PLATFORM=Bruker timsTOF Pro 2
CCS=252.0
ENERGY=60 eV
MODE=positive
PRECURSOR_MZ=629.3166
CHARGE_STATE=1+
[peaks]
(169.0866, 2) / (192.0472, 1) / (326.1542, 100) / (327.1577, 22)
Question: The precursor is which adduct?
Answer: [2M+Na]+
Question: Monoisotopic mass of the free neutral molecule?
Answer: 303.1635
Question: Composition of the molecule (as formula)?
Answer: C18H22FNO2
